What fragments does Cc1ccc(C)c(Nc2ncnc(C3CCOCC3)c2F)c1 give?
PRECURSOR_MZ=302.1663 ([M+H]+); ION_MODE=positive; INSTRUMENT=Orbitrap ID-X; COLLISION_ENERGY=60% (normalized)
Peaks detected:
large: [234.1028 [C15H12N3+] / 235.1107 / 255.1168 / 256.1245 [C15H15FN3+] / 272.1560 [C16H19FN3+] / 284.1561 [C17H19FN3+] / 302.1668 [C17H21FN3O+]]
medium: [269.1326 [C16H16FN3+]]
